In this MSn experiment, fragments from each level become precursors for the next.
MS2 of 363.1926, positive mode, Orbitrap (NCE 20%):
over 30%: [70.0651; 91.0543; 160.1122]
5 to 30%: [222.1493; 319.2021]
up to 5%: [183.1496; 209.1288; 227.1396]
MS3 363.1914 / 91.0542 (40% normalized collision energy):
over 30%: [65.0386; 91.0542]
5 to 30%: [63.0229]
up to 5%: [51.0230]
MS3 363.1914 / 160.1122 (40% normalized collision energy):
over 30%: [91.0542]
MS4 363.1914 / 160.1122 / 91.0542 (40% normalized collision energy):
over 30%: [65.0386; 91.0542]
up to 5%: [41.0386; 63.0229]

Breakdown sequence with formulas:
C19H27N2O5+, minus C12H20N2O5 gives C7H7+
C19H27N2O5+, minus C8H13NO5 gives C11H14N+, minus C4H7N gives C7H7+
Question: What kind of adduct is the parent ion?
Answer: [M+H]+
Question: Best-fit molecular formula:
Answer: C19H26N2O5
Question: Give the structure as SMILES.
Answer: CC(C)CC(NC(=O)C1CCCN1C(=O)OCc1ccccc1)C(=O)O
Question: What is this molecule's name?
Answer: Prolylleucine
